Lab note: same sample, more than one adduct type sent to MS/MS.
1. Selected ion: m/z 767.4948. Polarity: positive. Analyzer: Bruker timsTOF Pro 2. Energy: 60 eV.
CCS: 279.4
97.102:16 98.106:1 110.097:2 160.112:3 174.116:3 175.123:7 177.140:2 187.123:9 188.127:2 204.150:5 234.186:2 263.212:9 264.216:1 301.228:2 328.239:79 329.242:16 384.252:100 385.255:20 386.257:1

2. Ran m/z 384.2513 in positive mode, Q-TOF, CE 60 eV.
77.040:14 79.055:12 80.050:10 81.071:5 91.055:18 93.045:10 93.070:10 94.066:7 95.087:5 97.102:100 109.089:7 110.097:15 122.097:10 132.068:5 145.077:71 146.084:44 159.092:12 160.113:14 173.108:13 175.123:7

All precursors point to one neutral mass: 383.2438 from 767.4948 as [2M+H]+; 383.2440 from 384.2513 as [M+H]+.
Candidate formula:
C20H29N7O
Which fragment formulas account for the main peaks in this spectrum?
from the [2M+H]+ precursor, 384.252 C20H30N7O+, 263.212 C16H27N2O+, 187.123 C12H15N2+, 175.123 C11H15N2+, 97.102 C7H13+
Report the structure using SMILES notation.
CC1(C(=O)NCC23CCCC2CN(c2ccc4nnnn4n2)C3)CCCCC1
